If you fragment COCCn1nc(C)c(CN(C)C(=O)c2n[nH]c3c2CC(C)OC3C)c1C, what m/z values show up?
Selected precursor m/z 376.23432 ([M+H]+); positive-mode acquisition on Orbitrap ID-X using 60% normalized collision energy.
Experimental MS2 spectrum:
m/z: 59.04908 | I: 29
m/z: 67.01772 | I: 2
m/z: 68.04939 | I: 5
m/z: 94.06508 | I: 5
m/z: 108.08062 | I: 2
m/z: 109.07588 | I: 100
m/z: 123.09158 | I: 7
m/z: 135.05517 | I: 16
m/z: 135.09156 | I: 27
m/z: 153.06575 | I: 6
m/z: 167.11782 | I: 88
m/z: 179.08153 | I: 6
m/z: 197.09188 | I: 28
